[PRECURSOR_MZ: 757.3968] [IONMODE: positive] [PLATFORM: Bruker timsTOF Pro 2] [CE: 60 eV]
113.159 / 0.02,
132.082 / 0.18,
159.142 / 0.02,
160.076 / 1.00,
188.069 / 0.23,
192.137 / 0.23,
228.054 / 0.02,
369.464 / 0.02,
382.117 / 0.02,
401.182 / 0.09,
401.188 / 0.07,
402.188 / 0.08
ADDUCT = [2M+H]+
FORMULA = C23H26N2O3
RDBE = 12
GROUPS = amide; lactam; benzene ring; piperidine
SMILES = Cc1ccc(OC2CCN(C(=O)CN3C(=O)CCc4ccccc43)CC2)cc1
